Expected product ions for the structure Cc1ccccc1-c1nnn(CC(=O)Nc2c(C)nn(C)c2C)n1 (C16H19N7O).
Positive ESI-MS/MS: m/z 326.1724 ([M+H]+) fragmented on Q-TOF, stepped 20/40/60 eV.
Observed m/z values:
strong (>30%): 152.0824 298.1669
medium (5-30%): 83.0610 109.0762 110.0840 111.0917 124.0877 137.0592 150.1031 153.1147
weak (<5%): 91.0542 95.0602 107.0608 118.0663 121.0401 123.0915 136.0518 140.0831 145.0759 147.0921
CCS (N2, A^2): 186.2
